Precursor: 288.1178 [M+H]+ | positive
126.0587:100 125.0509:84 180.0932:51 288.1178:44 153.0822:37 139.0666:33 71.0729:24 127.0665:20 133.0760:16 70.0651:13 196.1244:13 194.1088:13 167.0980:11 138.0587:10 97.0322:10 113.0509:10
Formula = C12H18FN3O2S
Fragments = 180.0932 C9H11FN3+; 153.0822 C8H10FN2+; 139.0666 C7H8FN2+; 125.0509 C6H6FN2+; 71.0729 C4H9N+
Smiles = CCS(=O)(=O)N1CCN(c2ccncc2F)C(C)C1
Instrument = Orbitrap ID-X
Collision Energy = 45% (normalized)
